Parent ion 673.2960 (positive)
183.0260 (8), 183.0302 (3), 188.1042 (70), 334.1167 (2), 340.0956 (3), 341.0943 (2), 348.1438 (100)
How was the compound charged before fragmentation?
[2M+Na]+
Neutral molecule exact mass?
325.1539
Best-fit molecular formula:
C17H19N5O2
Fragment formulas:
348.1438 C17H19N5NaO2+; 188.1042 C10H15NNaO+; 183.0302 C9H3N4O+
So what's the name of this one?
1-(4-hydroxy-1-phenylbutyl)-3-{[1,2,4]triazolo[1,5-a]pyridin-2-yl}urea
SMILES:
O=C(Nc1nc2ccccn2n1)NC(CCCO)c1ccccc1
Instrument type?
Bruker timsTOF Pro 2
Collision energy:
40 eV
Collision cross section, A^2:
264.1
